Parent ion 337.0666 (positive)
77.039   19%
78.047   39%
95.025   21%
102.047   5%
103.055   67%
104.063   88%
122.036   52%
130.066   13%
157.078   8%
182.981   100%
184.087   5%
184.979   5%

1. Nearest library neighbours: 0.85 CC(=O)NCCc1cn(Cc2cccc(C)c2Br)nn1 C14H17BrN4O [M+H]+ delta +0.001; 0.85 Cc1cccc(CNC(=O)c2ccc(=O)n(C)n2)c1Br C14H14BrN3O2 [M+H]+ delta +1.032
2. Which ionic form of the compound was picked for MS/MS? [M+H]+
3. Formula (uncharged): C14H17BrN4O
4. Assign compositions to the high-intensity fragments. 182.981 C8H8Br+, 104.063 C8H8+, 103.055 C8H7+
5. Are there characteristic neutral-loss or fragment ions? 77.039 = phenyl
6. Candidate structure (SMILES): Cc1cccc(CNc2[nH]ncc2C(=O)N(C)C)c1Br
7. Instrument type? Bruker timsTOF Pro 2
8. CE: 60 eV
9. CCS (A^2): 169.0
